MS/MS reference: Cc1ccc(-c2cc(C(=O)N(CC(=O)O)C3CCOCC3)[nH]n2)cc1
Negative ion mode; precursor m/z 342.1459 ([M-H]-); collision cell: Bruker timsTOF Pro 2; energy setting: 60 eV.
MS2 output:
peak 65.0146 I=2
peak 116.0501 I=12
peak 129.0701 I=3
peak 155.0497 I=6
peak 157.0770 I=100
peak 185.0707 I=7
peak 212.0829 I=4
peak 214.1004 I=5
Ion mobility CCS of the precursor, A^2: 189.0
